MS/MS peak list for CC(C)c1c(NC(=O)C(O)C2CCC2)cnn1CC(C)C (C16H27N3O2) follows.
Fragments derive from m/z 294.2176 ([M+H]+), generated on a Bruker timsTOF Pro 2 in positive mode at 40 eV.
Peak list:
152.0828 100 C7H10N3O+
110.0355 56
178.0980 18 C9H12N3O+
95.0499 15 C6H7O+
124.0881 14 C6H10N3+
238.1552 14 C12H20N3O2+
82.0403 12
192.1496 11 C11H18N3+
208.1451 11 C11H18N3O+
138.1033 10 C7H12N3+
109.0769 10 C6H9N2+
97.0771 9
134.0725 9 C7H8N3+
150.1036 8 C8H12N3+
164.1185 6 C9H14N3+
84.0557 5
67.0544 4 C5H7+
196.1085 4 C9H14N3O2+
126.1031 4 C6H12N3+
80.0498 3 C5H6N+
